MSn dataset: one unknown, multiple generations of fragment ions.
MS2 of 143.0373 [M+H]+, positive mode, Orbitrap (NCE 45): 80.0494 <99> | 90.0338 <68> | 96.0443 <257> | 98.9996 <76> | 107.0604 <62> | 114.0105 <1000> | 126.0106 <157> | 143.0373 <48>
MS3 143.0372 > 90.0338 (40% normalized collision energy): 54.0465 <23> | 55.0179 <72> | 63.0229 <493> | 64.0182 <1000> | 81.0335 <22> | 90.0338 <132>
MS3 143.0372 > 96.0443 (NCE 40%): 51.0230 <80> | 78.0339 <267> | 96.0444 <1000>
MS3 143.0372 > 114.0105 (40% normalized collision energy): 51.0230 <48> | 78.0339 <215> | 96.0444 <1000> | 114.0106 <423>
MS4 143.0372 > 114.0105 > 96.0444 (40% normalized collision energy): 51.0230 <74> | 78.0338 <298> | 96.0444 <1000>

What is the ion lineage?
C6H8ClN2+ -(ClH4N)-> C6H4N+
C6H8ClN2+ -(CH3N)-> C5H5ClN+
Formula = C6H7ClN2
Smiles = NCc1ccnc(Cl)c1
